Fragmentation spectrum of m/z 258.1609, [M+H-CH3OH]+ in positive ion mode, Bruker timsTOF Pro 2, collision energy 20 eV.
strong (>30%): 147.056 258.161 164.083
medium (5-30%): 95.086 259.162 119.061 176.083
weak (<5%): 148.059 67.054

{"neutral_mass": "289.1790", "candidate_formulas": "C9H23N9S (+0.4 ppm), C16H23N3O2 (+2.8 ppm), C11H24ClN7 (+5.8 ppm); 10 CHNOPSFCl formulas within 10 ppm", "formula": "C16H23N3O2", "fragments": "176.083 C9H10N3O+, 164.083 C8H10N3O+, 147.056 C8H7N2O+, 119.061 C7H7N2+, 95.086 C7H11+", "smiles": "COC1(CNC(=O)c2cnc(C3CC3)nc2)CCCCC1"}
